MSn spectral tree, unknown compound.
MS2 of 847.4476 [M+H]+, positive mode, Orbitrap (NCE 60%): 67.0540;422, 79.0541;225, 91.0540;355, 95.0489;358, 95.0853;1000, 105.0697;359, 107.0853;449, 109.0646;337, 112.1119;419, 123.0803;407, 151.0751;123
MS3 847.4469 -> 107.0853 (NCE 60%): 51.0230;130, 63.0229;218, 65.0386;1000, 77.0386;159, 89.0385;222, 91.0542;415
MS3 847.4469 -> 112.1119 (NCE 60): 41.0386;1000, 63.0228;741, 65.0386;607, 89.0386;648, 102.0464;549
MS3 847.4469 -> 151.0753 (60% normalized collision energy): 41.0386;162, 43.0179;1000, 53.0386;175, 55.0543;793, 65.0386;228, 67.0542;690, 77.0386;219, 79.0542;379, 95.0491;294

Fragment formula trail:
C46H63N4O11+ -(C38H52N4O11)-> C8H11+
C46H63N4O11+ -(C39H49N3O11)-> C7H14N+
- Which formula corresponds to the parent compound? C46H62N4O11
- Classification: Macrolactams
- SMILES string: COC1C=COC2(C)Oc3c(C)c(O)c4c(O)c(c5c(c4c3C2=O)=NC2(CCN(CC(C)C)CC2)N=5)NC(=O)C(C)=CC=CC(C)C(O)C(C)C(O)C(C)C(OC(C)=O)C1C
- Name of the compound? rifabutin
